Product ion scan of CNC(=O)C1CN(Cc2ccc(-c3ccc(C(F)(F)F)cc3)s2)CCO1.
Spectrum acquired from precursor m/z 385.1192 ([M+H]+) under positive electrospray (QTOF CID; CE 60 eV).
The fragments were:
241.030 100 C12H8F3S+
171.027 17
177.052 13
172.034 9 C11H8S+
188.999 6
197.058 5
128.063 4
221.024 4
Ion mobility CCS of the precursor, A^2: 194.7
